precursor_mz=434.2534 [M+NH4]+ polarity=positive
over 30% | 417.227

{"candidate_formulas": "C19H39Cl2FN2S (+0.2 ppm), C24H32O6 (-0.8 ppm), C23H27F3N4 (+1.9 ppm), C17H32N6O4S (-2.4 ppm); 47 CHNOPSFCl formulas within 5 ppm", "formula": "C24H32O6", "precursor_ion": "C24H36NO6+", "fragments": "417.227 C24H33O6+", "neutral_losses": "H3N (ammonia from the adduct) to 417.227", "rdbe": "9", "class": "Tannins / Hydrolyzable tannins", "smiles": "COc1cc2c(c(OC)c1OC)-c1c(cc(OC)c(OC)c1OC)CC(C)C(C)C2", "name": "schisandrin A", "main_genus": "Schisandra", "instrument": "Orbitrap ID-X", "collision_energy": "NCE 15%"}
